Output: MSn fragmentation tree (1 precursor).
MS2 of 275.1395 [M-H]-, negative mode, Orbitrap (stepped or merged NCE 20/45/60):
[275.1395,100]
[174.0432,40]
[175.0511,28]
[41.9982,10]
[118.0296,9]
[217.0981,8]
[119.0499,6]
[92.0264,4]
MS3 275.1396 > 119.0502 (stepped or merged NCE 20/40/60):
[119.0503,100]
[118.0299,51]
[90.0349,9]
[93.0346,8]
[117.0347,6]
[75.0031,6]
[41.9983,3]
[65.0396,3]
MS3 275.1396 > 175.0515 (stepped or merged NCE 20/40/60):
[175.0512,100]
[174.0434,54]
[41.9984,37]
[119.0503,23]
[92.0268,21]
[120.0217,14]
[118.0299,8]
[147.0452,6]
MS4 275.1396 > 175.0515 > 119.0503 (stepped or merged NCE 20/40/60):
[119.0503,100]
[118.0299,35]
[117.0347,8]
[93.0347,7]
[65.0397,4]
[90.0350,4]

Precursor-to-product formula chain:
C15H19N2O3- -(C6H12O)-> C9H7N2O2- -(CN2O)-> C8H7O-
Deduce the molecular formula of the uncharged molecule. C15H20N2O3. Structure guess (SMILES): o1nc(CC(=O)NC(C)(C)C(C)(C)O)c2ccccc12.
